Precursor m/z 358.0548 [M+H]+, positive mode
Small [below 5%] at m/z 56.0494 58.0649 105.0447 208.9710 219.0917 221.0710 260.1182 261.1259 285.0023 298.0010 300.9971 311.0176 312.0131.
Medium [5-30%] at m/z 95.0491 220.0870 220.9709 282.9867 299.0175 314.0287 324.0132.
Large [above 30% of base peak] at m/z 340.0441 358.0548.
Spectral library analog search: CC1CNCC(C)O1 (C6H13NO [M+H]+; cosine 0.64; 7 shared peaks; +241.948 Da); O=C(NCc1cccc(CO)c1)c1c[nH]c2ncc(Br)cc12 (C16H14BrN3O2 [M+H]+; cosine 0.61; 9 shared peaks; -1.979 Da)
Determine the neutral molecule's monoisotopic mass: 357.0477
Candidate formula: C17H16BrN3O
Precursor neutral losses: H2O (water) to 340.0441
Structure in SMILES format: CN(CCO)c1nc(-c2ccccc2)c2cc(Br)ccc2n1
MS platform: Orbitrap ID-X, MSn scans merged into one pseudo-MS2
Energy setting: merged NCE 20/40/45/60
